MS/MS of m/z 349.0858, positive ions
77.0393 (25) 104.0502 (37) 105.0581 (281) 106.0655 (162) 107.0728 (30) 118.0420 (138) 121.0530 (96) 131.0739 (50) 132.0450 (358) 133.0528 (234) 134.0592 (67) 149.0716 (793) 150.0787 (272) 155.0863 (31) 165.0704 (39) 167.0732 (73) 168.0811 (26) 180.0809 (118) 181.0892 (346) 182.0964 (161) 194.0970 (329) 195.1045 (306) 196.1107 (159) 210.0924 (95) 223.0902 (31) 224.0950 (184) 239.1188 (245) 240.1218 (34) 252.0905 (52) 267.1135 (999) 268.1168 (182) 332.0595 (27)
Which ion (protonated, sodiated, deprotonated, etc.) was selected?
[M+H]+
neutral_monoisotopic_mass:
348.0780
Possible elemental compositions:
C16H16N2O5S (+1.5 ppm), C15H21ClO5S (-3.7 ppm), C9H19ClFN4O5P (+5.6 ppm), C12H22ClFO6S (-7.0 ppm); 114 CHNOPSFCl formulas within 10 ppm
Which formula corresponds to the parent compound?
C16H16N2O5S
Which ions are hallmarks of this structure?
77.0393 = phenyl
Compound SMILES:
Cc1cc(S(=O)(=O)N(C)c2ccc(C(N)=O)cc2)ccc1C(=O)O
Which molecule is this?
4-[(4-carbamoylphenyl)(methyl)sulfamoyl]-2-methylbenzoic acid
Instrument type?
Bruker timsTOF Pro 2
Collision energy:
40 eV
Collision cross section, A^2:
175.7
